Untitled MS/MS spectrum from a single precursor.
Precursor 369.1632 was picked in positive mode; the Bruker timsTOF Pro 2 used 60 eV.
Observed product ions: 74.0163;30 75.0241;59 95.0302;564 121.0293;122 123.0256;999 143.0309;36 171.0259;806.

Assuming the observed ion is [M+H]+, M is 369.1632 - 1.0073 = 368.1559 Da.
Of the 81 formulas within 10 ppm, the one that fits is C18H22F2N2O4 (+3.2 ppm, RDBE 8).
The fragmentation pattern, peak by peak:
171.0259 C8H5F2O2+, loss of C10H18N2O2
143.0309 C7H5F2O+, loss of C11H18N2O3
Substructure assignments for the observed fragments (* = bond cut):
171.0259 *C(=O)c1ccccc1OC(F)F
143.0309 *c1ccccc1OC(F)F
We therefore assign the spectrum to COC1(C)CN(C(=O)C2CCCN2C(=O)c2ccccc2OC(F)F)C1, a compound of formula C18H22F2N2O4.
